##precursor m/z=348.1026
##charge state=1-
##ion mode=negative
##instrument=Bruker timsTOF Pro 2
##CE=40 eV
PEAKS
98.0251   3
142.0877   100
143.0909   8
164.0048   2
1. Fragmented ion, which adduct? [M-H]-
2. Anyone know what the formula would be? C16H19N3O4S
3. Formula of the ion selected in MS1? C16H18N3O4S-
4. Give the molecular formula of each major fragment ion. 142.0877 C7H12NO2-, 98.0251 C4H4NO2-
5. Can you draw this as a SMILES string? O=C(CCc1nc(-c2cccs2)no1)NC1(C(=O)O)CCCCC1
